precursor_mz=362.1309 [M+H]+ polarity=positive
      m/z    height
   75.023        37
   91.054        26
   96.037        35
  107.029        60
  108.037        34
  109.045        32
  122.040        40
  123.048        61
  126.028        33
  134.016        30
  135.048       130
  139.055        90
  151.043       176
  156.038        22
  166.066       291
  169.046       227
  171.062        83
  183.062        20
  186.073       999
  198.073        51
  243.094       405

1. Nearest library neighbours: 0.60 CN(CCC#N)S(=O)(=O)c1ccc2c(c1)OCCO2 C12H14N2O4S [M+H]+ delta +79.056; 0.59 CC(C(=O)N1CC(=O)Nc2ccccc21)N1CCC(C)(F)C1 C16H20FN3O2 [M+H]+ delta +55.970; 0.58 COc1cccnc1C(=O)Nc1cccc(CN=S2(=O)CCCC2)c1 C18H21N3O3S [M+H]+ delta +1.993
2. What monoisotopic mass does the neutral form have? 361.1238
3. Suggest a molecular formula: C18H17F2N3O3
4. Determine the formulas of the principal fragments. 243.094 C11H13F2N2O2+, 186.073 C9H10F2NO+, 171.062 C9H9F2O+, 169.046 C9H7F2O+, 166.066 C9H9FNO+, 151.043 C8H6FNO+, 139.055 C8H8FO+, 135.048 C8H6FN+
5. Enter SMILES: COc1cc(F)c(C2CNC(=O)C2NC(=O)Nc2ccccc2)c(F)c1
6. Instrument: Orbitrap ID-X, MSn scans merged into one pseudo-MS2
7. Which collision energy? NCE 15/20/40/60 merged
